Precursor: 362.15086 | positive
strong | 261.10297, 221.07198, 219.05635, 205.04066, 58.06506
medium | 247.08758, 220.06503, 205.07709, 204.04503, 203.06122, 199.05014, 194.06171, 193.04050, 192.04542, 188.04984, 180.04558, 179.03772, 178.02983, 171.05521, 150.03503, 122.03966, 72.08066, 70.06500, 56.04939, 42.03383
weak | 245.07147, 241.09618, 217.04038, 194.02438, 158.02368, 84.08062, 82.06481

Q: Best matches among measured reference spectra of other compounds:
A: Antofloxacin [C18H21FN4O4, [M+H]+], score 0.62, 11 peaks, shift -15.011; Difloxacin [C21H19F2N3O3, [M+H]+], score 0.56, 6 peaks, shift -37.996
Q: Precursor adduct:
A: [M+H]+
Q: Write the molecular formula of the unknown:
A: C18H20FN3O4
Q: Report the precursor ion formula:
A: C18H21FN3O4+
Q: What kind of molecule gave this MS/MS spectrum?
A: Quinoline carboxylic acids
Q: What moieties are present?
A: carboxylic acid, tertiary amine, aniline nitrogen, benzene ring, pyridine, piperazine, aryl fluoride
Q: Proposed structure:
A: OC(=O)c1cn2c3c(c(N4CCN(C)CC4)c(F)cc3c1=O)OCC2C
Q: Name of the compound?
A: Levofloxacin
Q: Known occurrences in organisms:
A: Streptomyces hygroscopicus
Q: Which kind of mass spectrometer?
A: Orbitrap ID-X
Q: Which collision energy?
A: NCE 60%
